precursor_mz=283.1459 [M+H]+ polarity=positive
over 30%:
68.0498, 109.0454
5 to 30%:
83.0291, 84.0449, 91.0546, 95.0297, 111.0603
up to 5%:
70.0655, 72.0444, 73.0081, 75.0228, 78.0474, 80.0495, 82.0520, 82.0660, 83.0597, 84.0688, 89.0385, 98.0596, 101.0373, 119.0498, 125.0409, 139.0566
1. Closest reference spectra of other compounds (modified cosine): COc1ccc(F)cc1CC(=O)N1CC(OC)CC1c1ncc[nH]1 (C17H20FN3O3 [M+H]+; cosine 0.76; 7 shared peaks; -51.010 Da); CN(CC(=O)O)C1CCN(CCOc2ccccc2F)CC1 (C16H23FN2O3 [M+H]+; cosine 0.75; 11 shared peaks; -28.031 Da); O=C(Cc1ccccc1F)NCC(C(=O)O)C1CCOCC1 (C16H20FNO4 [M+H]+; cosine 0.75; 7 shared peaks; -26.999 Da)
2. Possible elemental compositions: C14H19FN2O3 (+2.3 ppm), C11H24Cl2N4 (+2.9 ppm), C9H20ClFN6O (+5.3 ppm), C8H20FN6O2P (+6.0 ppm), C12H16F2N6 (-6.5 ppm); 24 CHNOPSFCl formulas within 10 ppm
3. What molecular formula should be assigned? C14H19FN2O3
4. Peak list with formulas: 111.0603 C7H8F+, 109.0454 C7H6F+, 95.0297 C6H4F+, 91.0546 C7H7+, 84.0688 C4H8N2+, 84.0449 C4H6NO+, 83.0291 C5H4F+, 68.0498 C4H6N+
5. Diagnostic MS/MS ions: 109.0454 = fluorobenzyl
6. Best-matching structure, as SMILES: COC1CNCC1NC(=O)COc1cc(C)ccc1F
7. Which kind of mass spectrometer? Bruker timsTOF Pro 2
8. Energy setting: 60 eV
9. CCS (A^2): 168.4
